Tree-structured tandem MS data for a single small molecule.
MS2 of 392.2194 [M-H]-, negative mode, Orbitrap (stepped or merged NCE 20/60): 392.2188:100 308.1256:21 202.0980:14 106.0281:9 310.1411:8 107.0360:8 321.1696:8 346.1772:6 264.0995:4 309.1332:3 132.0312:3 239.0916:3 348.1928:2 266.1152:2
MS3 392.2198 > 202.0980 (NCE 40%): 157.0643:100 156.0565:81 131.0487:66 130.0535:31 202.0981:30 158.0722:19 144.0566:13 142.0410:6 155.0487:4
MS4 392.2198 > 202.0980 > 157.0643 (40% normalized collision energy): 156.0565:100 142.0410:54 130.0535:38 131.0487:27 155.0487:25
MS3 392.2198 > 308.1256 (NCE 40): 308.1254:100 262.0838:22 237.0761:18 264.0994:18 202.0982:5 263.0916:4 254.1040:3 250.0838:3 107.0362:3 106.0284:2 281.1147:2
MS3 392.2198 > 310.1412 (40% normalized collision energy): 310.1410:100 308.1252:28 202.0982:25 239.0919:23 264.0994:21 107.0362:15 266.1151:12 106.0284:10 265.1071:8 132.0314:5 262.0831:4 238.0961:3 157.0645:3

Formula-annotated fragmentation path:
C21H26N7O- -(C6H12)-> C15H14N7O-
C21H26N7O- -(C6H10)-> C15H16N7O-
- Formula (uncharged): C21H27N7O
- Ontology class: Morpholines
- Name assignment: Reversine
- Identify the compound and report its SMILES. c1nc2nc(Nc3ccc(N4CCOCC4)cc3)nc(NC3CCCCC3)c2[nH]1
